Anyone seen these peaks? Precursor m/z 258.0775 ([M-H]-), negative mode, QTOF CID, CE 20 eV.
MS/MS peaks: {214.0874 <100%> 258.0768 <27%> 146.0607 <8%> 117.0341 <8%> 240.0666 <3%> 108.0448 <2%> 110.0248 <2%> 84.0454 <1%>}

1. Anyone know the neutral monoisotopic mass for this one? 259.0845
2. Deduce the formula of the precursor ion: C14H12NO4-
3. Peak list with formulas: 240.0666 C14H10NO3-, 214.0874 C13H12NO2-, 146.0607 C9H8NO-, 117.0341 C8H5O-
4. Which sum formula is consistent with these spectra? C14H13NO4
5. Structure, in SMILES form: O=C(O)C1CC1C(=O)NCc1cc2ccccc2o1
